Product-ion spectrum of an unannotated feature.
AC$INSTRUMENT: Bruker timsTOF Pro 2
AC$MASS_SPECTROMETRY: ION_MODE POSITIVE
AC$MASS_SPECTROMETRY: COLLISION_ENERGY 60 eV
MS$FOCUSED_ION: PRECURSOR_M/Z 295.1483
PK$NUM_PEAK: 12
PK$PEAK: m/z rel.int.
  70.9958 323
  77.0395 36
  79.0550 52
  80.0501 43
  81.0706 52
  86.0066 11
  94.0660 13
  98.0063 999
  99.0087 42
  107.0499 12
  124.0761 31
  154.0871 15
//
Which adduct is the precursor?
[M+H]+
Provide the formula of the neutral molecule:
C15H22N2O2S
Any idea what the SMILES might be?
CC(C)(C)OC(=O)C1CC2CCC1N2Cc1cscn1
